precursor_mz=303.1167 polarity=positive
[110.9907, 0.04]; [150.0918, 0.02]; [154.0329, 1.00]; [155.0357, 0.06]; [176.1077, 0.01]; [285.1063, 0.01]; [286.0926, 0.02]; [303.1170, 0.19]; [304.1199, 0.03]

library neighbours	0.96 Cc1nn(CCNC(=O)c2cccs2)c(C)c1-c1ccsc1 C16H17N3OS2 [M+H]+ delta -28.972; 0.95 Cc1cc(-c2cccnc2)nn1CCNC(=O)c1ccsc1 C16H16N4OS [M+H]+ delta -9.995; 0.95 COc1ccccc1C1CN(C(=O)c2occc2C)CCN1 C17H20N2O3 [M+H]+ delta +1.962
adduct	[M+H]+
neutral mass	302.1089
formula	C16H18N2O2S
fragments	154.0329 C7H8NOS+, 110.9907 C5H3OS+
smiles	c1cc(C2CNCCN2C(=O)c2cccs2)ccc1OC
instrument	Bruker timsTOF Pro 2
collision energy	20 eV
ccs	171.8
